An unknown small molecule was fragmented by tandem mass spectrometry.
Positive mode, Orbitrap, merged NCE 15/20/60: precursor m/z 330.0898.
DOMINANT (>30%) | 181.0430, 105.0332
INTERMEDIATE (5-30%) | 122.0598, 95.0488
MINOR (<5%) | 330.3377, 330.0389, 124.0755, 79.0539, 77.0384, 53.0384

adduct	[M+H]+
formula	C16H15N3O3S
smiles	COc1cccc(NC(=O)NC(=S)NC(=O)c2ccccc2)c1
